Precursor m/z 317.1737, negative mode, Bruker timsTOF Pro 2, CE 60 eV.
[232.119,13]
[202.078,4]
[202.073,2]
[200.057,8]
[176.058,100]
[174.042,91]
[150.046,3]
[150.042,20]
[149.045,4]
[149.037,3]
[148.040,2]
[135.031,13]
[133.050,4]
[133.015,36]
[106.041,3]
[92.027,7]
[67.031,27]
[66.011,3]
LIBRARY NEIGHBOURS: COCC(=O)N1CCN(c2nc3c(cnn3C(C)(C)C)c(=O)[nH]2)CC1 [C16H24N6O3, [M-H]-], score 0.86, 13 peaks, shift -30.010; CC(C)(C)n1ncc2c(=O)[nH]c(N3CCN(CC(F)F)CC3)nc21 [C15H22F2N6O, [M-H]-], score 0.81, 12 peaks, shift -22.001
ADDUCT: [M-H]-
FORMULA: C15H22N6O2
SMILES: CC(=O)N1CCN(c2nc3c(cnn3C(C)(C)C)c(=O)[nH]2)CC1
